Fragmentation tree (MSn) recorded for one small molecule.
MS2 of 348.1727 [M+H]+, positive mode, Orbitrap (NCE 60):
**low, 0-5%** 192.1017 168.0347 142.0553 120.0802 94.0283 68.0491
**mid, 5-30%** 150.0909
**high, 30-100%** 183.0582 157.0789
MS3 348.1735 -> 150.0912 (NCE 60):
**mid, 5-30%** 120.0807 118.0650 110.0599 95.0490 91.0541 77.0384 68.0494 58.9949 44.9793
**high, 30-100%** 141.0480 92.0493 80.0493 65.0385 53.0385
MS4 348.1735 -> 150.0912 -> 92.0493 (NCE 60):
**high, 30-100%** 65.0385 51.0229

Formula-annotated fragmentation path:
C18H26N3O2S+ -(C9H14N2OS)-> C9H12NO+ -(C3H6O)-> C6H6N+
Q: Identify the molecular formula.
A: C18H25N3O2S
Q: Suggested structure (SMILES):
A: CC(C)(C)c1csc(NC(=O)CC2(n3cccc3)CCOCC2)n1
Q: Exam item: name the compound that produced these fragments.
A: N-(4-tert-butyl-1,3-thiazol-2-yl)-2-[4-(1H-pyrrol-1-yl)tetrahydro-2H-pyran-4-yl]acetamide
